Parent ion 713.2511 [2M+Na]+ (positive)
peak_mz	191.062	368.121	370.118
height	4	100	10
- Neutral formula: C18H20FN3OS
- Putative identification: 1-[cyclopropyl(4-methyl-1,3-thiazol-2-yl)methyl]-3-[1-(2-fluorophenyl)cyclopropyl]urea
- Translate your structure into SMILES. Cc1csc(C(NC(=O)NC2(c3ccccc3F)CC2)C2CC2)n1
- Which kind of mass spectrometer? Bruker timsTOF Pro 2
- Energy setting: 40 eV
- Collision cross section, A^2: 258.9
